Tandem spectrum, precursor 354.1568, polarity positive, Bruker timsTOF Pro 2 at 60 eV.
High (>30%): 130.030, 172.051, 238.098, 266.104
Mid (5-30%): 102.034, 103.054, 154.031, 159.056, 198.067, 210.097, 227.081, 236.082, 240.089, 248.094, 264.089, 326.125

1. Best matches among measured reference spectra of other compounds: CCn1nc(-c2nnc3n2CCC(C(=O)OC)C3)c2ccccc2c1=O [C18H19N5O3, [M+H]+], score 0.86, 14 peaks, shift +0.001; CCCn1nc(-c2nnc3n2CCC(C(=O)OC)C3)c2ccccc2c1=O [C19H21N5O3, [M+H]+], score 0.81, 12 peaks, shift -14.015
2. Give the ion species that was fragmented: [M+H]+
3. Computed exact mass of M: 353.1488
4. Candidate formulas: C18H19N5O3 (+2.1 ppm), C13H25F2N5S2 (-6.9 ppm), C15H29ClNO4P (-7.8 ppm); 50 CHNOPSFCl formulas within 10 ppm
5. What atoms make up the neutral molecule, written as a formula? C18H19N5O3
6. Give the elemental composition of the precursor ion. C18H20N5O3+
7. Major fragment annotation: 266.104 C14H12N5O+, 248.094 C14H10N5+, 130.030 C8H4NO+
8. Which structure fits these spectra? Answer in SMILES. CCn1nc(-c2nnc3n2CC(C(=O)OC)CC3)c2ccccc2c1=O
